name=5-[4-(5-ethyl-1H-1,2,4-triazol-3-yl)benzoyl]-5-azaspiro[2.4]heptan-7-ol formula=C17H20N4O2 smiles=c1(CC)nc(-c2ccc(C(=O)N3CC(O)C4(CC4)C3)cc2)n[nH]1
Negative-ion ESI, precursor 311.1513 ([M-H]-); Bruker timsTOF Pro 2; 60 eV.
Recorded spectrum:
#Ion m/z|norm. int.
227.096|2.9
197.083|5.9
185.095|2.5
171.080|100.0
157.064|4.0
156.056|2.9
142.040|4.7
115.030|19.3
102.035|8.9
